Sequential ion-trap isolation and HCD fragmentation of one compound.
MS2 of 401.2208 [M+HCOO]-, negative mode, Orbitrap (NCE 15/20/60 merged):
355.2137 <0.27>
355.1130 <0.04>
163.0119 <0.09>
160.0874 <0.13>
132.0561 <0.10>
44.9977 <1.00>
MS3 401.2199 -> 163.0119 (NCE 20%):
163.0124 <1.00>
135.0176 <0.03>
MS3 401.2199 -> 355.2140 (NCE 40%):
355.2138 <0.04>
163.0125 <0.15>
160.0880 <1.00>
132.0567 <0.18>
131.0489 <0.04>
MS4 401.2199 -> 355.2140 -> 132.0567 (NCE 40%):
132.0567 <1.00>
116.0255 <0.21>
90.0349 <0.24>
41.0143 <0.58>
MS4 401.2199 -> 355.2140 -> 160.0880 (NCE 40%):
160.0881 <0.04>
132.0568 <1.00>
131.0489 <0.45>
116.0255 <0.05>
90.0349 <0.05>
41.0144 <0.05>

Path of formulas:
C21H29N4O4- -(CH2O2)-> C20H27N4O2- -(C13H21NO2)-> C7H6N3-
C21H29N4O4- -(CH2O2)-> C20H27N4O2- -(C11H17NO2)-> C9H10N3-
Assigned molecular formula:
C20H28N4O2
Proposed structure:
CCn1ncc2cc(C(=O)NC3CCC4(CCOCC4)CC3)c(C)nc21
